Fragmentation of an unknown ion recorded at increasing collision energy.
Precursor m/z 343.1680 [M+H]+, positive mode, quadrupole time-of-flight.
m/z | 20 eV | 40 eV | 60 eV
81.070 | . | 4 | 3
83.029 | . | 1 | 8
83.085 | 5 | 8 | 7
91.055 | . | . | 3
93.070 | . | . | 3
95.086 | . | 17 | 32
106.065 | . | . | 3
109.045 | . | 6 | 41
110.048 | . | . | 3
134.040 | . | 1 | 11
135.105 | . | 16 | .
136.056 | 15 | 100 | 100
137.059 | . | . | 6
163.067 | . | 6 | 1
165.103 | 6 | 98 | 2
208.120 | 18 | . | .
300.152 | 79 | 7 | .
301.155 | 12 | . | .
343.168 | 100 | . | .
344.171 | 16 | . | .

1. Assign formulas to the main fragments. 165.103 C9H13N2O+; 109.045 C7H6F+
2. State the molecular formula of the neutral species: C17H19FN6O
3. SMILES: Cc1cc(-c2nnn(Cc3noc(C4CCCCC4)n3)n2)ccc1F
